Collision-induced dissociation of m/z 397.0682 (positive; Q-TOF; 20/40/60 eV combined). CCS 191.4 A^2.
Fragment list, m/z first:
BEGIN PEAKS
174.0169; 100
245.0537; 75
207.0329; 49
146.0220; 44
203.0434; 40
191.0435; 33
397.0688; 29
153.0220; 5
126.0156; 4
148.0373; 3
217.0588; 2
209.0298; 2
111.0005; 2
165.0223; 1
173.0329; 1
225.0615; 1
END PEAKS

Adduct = [M+H]+
Formula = C17H12ClF3N4O2
Precursor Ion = C17H13ClF3N4O2+
Smiles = O=C(NCCc1nc(-c2ccc(Cl)cc2)no1)c1cncc(C(F)(F)F)c1
